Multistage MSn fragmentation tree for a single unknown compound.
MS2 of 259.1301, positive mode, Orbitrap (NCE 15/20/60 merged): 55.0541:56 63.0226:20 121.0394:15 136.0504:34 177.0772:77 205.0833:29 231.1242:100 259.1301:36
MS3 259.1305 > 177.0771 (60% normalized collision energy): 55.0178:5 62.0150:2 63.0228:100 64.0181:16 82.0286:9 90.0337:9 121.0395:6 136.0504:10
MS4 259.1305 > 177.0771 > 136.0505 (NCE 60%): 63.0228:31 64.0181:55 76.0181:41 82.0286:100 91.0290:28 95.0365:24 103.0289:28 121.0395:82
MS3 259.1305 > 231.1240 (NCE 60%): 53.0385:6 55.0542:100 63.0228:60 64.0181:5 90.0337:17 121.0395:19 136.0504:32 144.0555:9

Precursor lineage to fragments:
C12H15N6O+ -(N2)-> C12H15N4O+
Precursor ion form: [M+H]+
Neutral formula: C12H14N6O
Canonical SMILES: CN(C(=O)c1ccc(-c2nn[nH]n2)cn1)C1CCC1
